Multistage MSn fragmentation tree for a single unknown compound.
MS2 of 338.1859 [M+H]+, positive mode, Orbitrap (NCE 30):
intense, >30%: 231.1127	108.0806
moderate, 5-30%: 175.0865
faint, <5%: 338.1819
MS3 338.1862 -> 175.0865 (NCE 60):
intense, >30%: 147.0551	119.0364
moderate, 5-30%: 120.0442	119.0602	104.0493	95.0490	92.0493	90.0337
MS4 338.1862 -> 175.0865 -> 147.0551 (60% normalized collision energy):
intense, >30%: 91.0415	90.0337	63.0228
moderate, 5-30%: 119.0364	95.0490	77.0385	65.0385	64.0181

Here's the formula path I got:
C20H24N3O2+ -(C10H13NO)-> C10H11N2O+ -(C2H4)-> C8H7N2O+
Formula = C20H23N3O2
Smiles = CCC(=O)N1CCCc2ccc(NC(=O)Nc3cccc(C)c3)cc21
